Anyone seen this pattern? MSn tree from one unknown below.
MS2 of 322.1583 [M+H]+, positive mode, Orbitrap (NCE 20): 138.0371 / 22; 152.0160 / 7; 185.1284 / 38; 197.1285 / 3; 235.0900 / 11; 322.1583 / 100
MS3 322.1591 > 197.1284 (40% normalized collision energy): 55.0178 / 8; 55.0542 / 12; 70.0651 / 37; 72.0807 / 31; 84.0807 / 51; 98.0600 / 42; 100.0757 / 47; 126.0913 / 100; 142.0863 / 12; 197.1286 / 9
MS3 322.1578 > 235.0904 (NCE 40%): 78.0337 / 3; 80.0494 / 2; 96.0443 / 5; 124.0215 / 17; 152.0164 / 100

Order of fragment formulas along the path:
C16H24N3O2S+ -(C6H7NS)-> C10H17N2O2+
C16H24N3O2S+ -(C4H9NO)-> C12H15N2OS+
{"formula": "C16H23N3O2S", "smiles": "O=C(C1CN(Cc2nc3c(s2)CCC3)CCO1)N1CCCC1"}
